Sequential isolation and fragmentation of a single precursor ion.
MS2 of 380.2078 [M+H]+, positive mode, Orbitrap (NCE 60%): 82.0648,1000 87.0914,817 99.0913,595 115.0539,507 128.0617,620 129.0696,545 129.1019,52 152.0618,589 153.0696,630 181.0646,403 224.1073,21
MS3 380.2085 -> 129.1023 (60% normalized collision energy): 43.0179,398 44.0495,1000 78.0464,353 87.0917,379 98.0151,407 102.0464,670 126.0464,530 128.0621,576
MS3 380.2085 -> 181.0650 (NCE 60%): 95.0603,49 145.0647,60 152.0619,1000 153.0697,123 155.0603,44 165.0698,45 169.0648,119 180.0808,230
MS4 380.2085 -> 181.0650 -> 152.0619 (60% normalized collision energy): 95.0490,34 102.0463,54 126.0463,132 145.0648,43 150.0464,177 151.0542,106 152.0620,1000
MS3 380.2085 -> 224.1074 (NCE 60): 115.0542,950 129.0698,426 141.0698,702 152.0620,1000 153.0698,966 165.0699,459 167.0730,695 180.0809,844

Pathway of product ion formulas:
C21H26N5O2+ -(C15H13N3O)-> C6H13N2O+
What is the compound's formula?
C21H25N5O2
Candidate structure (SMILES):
CC(=O)N1CCN(Cc2cn(CCOc3cccc4ccccc34)nn2)CC1
Putative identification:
1-[4-({1-[2-(naphthalen-1-yloxy)ethyl]-1H-1,2,3-triazol-4-yl}methyl)piperazin-1-yl]ethan-1-one
